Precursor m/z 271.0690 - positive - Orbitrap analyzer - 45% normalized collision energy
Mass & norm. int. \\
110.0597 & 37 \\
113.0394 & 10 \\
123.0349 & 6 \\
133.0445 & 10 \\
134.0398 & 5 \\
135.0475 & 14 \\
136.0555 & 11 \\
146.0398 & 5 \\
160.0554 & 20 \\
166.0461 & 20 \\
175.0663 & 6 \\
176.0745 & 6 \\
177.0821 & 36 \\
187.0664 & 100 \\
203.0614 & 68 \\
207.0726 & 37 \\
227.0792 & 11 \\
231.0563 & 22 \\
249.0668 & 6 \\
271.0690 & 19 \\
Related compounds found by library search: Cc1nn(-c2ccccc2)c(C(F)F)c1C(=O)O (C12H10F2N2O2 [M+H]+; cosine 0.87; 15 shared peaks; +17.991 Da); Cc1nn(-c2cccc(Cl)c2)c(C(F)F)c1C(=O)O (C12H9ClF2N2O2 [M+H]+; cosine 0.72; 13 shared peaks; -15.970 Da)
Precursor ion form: [M+H]+
Neutral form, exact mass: 270.0616
Possible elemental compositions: C12H9F3N2O2 (+0.4 ppm), C8H15ClN2O6 (-0.5 ppm), C9H19ClN2OS2 (-3.7 ppm); 19 CHNOPSFCl formulas within 5 ppm
Which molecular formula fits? C12H9F3N2O2
RDB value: 8
Inferred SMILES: Cc1nn(-c2cccc(F)c2)c(C(F)F)c1C(=O)O
